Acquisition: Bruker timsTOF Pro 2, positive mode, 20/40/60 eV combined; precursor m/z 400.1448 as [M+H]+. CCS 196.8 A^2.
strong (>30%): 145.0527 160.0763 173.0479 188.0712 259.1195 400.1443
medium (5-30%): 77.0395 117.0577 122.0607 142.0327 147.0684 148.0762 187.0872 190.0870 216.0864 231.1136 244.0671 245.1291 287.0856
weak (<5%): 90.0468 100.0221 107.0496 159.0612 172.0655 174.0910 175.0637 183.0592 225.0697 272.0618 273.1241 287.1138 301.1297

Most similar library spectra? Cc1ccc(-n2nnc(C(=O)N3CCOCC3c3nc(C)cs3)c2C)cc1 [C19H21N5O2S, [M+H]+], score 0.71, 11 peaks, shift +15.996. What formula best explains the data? C19H21N5O3S. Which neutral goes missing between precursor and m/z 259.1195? C6H7NOS. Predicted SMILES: n1c(C)csc1C1COCCN1C(=O)c1nnn(-c2ccc(OC)cc2)c1C.
